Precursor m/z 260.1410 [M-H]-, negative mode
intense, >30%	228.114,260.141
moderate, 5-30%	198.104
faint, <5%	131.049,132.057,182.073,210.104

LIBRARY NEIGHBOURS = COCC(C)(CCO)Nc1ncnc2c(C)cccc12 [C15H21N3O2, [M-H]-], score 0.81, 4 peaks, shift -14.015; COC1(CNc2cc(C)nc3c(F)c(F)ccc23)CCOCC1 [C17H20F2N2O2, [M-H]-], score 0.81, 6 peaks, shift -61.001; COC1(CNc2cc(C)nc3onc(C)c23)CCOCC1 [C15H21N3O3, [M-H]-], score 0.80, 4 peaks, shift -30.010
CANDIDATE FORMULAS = C7H19N9S (-0.5 ppm), C14H19N3O2 (+2.1 ppm), C13H24ClNO2 (-4.9 ppm); 8 CHNOPSFCl formulas within 10 ppm
FORMULA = C14H19N3O2
FRAGMENTS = 228.114 C13H14N3O-; 198.104 C12H12N3-
NEUTRAL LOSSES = CH4O (methanol) to 228.114
SMILES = [nH]1c(NCC2(OC)CCOCC2)nc2ccccc12
INSTRUMENT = Bruker timsTOF Pro 2
COLLISION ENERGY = 20 eV
CCS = 165.0
